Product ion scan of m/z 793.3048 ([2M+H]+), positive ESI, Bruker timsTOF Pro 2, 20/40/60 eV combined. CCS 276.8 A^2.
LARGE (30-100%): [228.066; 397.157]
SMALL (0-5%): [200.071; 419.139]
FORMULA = C22H21FN2O4
SMILES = CCCOc1cc(F)ccc1NC(=O)c1ccc(C)c(NC(=O)c2ccco2)c1
